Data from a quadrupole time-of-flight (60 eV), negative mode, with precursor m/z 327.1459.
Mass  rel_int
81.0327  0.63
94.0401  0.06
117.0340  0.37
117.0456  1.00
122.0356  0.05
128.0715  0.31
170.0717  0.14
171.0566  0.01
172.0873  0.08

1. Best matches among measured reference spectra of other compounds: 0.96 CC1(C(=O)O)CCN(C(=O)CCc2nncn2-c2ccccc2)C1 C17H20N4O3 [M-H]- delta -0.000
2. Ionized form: [M-H]-
3. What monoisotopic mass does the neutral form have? 328.1535
4. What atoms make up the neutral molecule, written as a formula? C17H20N4O3
5. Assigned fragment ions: 172.0873 C10H10N3-, 170.0717 C10H8N3-, 128.0715 C6H10NO2-, 94.0401 C4H4N3-, 81.0327 C5H5O-
6. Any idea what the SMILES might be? O=C(O)C1CCCN(C(=O)CCc2nncn2-c2ccccc2)C1
